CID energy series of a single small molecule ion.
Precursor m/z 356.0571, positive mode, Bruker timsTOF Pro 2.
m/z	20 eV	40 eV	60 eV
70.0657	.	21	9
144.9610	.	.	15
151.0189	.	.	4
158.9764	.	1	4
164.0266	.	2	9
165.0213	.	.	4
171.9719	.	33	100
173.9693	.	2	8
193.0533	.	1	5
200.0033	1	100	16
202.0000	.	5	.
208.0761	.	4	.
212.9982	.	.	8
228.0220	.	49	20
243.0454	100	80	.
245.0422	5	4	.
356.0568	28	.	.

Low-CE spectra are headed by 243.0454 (C11H13Cl2N2+); high-CE spectra are headed by 171.9719 (C7H4Cl2N+).
Q: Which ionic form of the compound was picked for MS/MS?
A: [M+H]+
Q: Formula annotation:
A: C15H15Cl2N3O3
Q: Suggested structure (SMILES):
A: O=C(O)c1coc(CN2CCN(c3ccc(Cl)cc3Cl)CC2)n1
